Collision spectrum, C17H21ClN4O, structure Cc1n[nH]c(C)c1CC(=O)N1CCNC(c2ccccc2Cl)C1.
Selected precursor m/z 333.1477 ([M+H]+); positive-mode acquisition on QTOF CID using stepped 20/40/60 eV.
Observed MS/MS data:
ions = [(109.0763, 100, "C6H9N2+"), (333.1483, 82, "C17H22ClN4O+"), (180.1138, 60, "C9H14N3O+"), (197.0847, 27, "C10H14ClN2+"), (154.0422, 20, "C8H9ClN+"), (316.1219, 10, "C17H19ClN3O+"), (137.0715, 6, "C7H9N2O+"), (180.0583, 5, "C10H11ClN+"), (68.0505, 4, "C4H6N+"), (208.0531, 3, "C11H11ClNO+"), (119.0736, 3, "C8H9N+"), (118.0653, 3, "C8H8N+")]
Collision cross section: 184.9
